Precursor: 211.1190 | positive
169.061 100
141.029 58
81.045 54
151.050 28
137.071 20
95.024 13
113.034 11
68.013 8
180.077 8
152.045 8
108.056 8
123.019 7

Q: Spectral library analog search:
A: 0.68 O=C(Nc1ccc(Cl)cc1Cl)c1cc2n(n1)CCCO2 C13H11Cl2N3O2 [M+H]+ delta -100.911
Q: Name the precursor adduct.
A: [M+H]+
Q: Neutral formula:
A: C9H14N4O2
Q: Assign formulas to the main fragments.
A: 180.077 C8H10N3O2+; 151.050 C7H7N2O2+; 137.071 C7H9N2O+
Q: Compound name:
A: Etimizol
Q: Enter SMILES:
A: CCn1cnc(C(=O)NC)c1C(=O)NC
Q: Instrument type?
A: Orbitrap ID-X
Q: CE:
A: NCE 60%
